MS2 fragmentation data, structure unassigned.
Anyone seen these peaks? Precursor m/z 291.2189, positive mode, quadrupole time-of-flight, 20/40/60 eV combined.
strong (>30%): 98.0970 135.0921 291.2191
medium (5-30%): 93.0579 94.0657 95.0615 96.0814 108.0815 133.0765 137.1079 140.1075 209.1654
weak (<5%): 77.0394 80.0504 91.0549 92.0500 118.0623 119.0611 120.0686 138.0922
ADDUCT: [M+H]+
FORMULA: C16H26N4O
SMILES: CC(=O)N1CCC(CN2CCCC2c2cnn(C)c2)CC1
